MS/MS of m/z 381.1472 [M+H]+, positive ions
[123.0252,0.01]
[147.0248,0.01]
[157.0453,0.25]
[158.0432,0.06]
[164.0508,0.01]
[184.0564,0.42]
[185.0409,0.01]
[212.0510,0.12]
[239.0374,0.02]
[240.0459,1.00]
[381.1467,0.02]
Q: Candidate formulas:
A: C19H17FN6O2 (+0.6 ppm), C17H26ClFO6 (-0.7 ppm), C12H26F2N2O7S (-7.8 ppm); 120 CHNOPSFCl formulas within 10 ppm
Q: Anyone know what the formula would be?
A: C19H17FN6O2
Q: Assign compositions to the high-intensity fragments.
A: 240.0459 C14H7FNO2+, 212.0510 C13H7FNO+, 184.0564 C12H7FN+
Q: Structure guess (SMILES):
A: CCCC(NC(=O)c1ccc2noc(-c3ccc(F)cc3)c2c1)c1nnn[nH]1
Q: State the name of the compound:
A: 3-(4-fluorophenyl)-N-[1-(1H-1,2,3,4-tetrazol-5-yl)butyl]-2,1-benzoxazole-5-carboxamide
Q: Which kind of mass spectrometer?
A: Bruker timsTOF Pro 2
Q: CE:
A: 20/40/60 eV combined
Q: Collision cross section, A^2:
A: 196.2
